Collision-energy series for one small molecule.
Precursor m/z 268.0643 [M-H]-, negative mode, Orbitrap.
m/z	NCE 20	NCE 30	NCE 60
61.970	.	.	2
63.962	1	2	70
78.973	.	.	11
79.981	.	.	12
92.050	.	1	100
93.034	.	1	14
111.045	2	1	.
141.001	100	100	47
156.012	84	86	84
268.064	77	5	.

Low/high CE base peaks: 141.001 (C6H5O2S-) / 92.050 (C6H6N-).
- Peak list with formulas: 156.012 C6H6NO2S-; 141.001 C6H5O2S-; 93.034 C6H5O-; 92.050 C6H6N-; 79.981 H2NO2S-; 78.973 HNO2S-; 63.962 O2S-
- Assigned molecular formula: C12H15NO4S
- Structure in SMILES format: O=S(=O)(NC1(C(=O)O)CCCC1)c1ccccc1
